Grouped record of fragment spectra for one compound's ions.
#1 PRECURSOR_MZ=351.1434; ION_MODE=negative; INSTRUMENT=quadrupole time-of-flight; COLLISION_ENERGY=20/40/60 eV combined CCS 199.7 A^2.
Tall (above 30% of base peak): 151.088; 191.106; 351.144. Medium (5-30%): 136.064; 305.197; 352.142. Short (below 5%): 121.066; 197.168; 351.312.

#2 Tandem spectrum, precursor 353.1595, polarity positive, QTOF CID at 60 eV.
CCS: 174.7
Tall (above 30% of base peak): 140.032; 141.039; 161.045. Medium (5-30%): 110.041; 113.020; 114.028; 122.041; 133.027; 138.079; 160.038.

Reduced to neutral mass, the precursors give 352.1507 from 351.1434 as [M-H]-, 352.1522 from 353.1595 as [M+H]+.
Predicted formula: C17H19F3N4O
What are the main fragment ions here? from the [M+H]+ precursor, 160.038 C7H5F3N+; 138.079 C7H10N2O+; 122.041 C7H5FN+
Inferred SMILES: CC(C)(C)c1nn(Cc2cccnc2C(F)(F)F)c(O)c1CCC#N
